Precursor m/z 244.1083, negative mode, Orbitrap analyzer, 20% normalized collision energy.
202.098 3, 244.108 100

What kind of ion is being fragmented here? [M-H]-. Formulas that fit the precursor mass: C8H16ClN7 (0.0 ppm), C10H19ClF3N (-1.0 ppm), C8H15F4N3O (+1.8 ppm), C13H15N3O2 (-3.5 ppm), C5H17ClFN7O (-4.6 ppm). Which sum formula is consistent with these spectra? C13H15N3O2. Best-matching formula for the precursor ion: C13H14N3O2-. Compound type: Anilides. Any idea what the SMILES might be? CC(=O)Nc1ccc(C2=NNC(=O)CC2C)cc1.
